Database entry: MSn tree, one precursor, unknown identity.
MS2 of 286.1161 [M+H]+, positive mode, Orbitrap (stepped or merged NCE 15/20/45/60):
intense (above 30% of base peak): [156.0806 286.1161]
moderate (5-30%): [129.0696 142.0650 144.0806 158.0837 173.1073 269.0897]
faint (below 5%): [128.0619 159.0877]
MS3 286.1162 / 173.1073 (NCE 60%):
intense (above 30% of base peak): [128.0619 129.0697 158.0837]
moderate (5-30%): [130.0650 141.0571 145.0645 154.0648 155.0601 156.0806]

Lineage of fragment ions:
C13H15F3N3O+, minus C2H2F3NO gives C11H13N2+
FORMULA: C13H14F3N3O
SMILES: Nc1cc2c(cc1N)C1CC2CN(C(=O)C(F)(F)F)C1
